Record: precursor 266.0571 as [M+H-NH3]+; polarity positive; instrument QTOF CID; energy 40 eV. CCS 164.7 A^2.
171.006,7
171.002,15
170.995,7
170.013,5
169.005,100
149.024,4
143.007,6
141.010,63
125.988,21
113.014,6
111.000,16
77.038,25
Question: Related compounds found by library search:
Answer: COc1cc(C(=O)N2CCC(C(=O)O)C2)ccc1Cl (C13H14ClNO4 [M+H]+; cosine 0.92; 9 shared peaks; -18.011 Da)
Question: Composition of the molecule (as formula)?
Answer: C13H15ClN2O3
Question: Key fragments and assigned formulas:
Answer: 169.005 C8H6ClO2+; 141.010 C7H6ClO+; 77.038 C6H5+
Question: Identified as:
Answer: (2R)-1-(4-chloro-3-methoxybenzoyl)pyrrolidine-2-carboxamide
Question: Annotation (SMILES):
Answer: COc1cc(C(=O)N2CCCC2C(N)=O)ccc1Cl
